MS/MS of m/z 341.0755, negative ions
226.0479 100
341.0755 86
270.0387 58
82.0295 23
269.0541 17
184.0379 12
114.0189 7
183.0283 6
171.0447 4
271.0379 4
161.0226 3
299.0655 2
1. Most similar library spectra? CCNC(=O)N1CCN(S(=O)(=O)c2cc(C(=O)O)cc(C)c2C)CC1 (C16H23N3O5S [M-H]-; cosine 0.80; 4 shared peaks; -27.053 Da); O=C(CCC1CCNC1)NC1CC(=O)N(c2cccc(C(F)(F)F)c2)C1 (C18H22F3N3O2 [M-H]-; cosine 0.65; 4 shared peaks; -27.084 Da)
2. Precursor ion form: [M-H]-
3. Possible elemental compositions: C15H13F3N2O4 (+0.1 ppm), C12H18Cl2F2N4O (+0.6 ppm), C9H16ClFN6O5 (-7.9 ppm); 105 CHNOPSFCl formulas within 10 ppm
4. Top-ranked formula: C15H13F3N2O4
5. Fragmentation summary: 270.0387 C12H7F3NO3-; 269.0541 C12H8F3N2O2-; 184.0379 C9H5F3N-; 171.0447 C11H7O2-; 114.0189 C4H4NO3-; 82.0295 C4H4NO-
6. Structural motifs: ester, amide, benzene ring, trifluoromethyl
7. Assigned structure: Cc1onc(-c2ccc(C(F)(F)F)cc2)c1C(=O)OC(C)C(N)=O
8. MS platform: Bruker timsTOF Pro 2
9. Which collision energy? 20/40/60 eV combined
10. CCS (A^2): 194.9
